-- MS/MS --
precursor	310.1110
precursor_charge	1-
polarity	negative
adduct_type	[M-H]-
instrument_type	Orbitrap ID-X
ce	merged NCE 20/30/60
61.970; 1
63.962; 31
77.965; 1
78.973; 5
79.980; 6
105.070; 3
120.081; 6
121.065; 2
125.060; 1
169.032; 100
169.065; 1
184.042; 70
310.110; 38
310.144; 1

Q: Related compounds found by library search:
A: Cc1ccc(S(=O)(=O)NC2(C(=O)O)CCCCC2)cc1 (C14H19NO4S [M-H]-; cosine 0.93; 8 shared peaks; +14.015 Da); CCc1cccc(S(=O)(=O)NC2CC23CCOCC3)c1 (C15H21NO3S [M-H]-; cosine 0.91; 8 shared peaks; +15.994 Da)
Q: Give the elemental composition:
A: C15H21NO4S
Q: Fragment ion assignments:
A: 184.042 C8H10NO2S-, 169.032 C8H9O2S-, 79.980 H2NO2S-, 78.973 HNO2S-, 63.962 O2S-
Q: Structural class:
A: Benzenesulfonamides
Q: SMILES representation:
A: Cc1ccc(C)c(S(=O)(=O)NC2(C(=O)O)CCCCC2)c1
